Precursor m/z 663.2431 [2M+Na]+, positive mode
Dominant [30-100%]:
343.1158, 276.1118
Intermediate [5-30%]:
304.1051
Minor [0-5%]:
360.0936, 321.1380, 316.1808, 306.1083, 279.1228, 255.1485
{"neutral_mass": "320.1273", "formula": "C18H16N4O2", "smiles": "NC(=O)C1Cc2ccccc2CN1C(=O)c1ccc2cc[nH]c2n1", "instrument": "Bruker timsTOF Pro 2", "collision_energy": "40 eV", "ccs": "243.7"}
